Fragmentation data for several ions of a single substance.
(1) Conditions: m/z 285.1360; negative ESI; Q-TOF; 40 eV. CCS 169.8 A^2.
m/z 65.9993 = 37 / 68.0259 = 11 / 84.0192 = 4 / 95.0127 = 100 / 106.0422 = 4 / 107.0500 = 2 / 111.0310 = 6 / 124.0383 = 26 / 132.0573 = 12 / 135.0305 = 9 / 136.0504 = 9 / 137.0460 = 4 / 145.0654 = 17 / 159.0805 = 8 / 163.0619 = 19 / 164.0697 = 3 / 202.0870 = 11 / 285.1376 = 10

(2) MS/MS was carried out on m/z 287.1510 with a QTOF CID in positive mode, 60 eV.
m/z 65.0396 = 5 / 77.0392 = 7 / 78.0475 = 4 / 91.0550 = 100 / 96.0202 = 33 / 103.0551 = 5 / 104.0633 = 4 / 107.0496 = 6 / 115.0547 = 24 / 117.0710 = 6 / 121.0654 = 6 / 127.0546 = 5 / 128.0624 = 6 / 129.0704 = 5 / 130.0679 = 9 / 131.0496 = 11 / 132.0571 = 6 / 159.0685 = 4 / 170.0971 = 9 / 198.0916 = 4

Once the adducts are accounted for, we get 286.1433 from 285.1360 as [M-H]-, 286.1437 from 287.1510 as [M+H]+.
{"formula": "C15H18N4O2", "fragments": "from the [M-H]- precursor, 202.0870 C12H12NO2-, 163.0619 C7H7N4O-, 145.0654 C10H9O-, 136.0504 C6H6N3O-, 68.0259 C2H2N3-", "smiles": "COc1ccccc1CC1CCCN1C(=O)c1c[nH]nn1"}
